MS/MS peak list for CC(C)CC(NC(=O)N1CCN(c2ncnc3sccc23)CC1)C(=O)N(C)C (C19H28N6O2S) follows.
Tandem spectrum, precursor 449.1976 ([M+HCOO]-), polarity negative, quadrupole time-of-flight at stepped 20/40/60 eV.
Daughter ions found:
(150.0130 20) C6H4N3S-
(219.0710 100) C10H11N4S-
(403.1915 45) C19H27N6O2S-
CCS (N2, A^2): 209.8
